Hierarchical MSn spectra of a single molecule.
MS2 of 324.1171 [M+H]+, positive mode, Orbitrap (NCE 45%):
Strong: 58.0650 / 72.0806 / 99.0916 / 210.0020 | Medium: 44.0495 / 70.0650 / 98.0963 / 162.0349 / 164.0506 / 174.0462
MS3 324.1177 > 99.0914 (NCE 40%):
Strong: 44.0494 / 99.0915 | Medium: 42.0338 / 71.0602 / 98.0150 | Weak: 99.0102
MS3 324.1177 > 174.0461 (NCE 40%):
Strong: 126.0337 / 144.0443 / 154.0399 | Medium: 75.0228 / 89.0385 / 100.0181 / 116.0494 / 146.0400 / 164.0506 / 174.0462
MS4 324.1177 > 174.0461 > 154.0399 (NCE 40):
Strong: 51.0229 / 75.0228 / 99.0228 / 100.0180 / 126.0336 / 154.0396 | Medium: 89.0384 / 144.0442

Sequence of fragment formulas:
C15H19FN3O2S+ -(C10H8FNO2S)-> C5H11N2+
- Give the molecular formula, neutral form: C15H18FN3O2S
- Compound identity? Ripasudil
- Candidate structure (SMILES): CC1CNCCCN1S(=O)(=O)c1cccc2cncc(F)c12
